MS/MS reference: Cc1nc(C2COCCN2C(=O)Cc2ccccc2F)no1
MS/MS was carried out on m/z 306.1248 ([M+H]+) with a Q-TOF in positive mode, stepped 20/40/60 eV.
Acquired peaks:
- 306.125|4% "C15H17FN3O3+"
- 222.093|9% "C12H13FNO2+"
- 170.093|39%
- 128.082|3% "C5H10N3O+"
- 109.045|89% "C7H6F+"
- 86.060|100% "C4H8NO+"
- 83.029|8%
